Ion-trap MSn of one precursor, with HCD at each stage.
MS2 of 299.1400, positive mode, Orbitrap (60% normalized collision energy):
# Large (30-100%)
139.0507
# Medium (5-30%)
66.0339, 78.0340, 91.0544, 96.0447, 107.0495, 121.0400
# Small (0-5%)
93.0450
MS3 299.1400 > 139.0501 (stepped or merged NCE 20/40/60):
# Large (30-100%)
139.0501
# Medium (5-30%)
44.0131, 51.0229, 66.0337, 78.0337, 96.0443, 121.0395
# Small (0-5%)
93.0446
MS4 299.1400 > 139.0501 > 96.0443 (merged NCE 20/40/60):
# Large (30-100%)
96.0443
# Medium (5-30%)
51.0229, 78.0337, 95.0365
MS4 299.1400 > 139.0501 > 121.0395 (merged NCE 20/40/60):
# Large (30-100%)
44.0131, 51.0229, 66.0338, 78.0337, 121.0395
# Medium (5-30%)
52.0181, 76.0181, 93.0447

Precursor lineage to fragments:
C17H19N2O3+ -(C11H12O)-> C6H7N2O2+ -(CHNO)-> C5H6NO+
C17H19N2O3+ -(C11H12O)-> C6H7N2O2+ -(H2O)-> C6H5N2O+
Adduct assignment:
[M+H]+
Molecular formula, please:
C17H18N2O3
Output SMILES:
CC1(C)CC(NC(=O)c2cc[nH]c(=O)c2)c2ccccc2O1
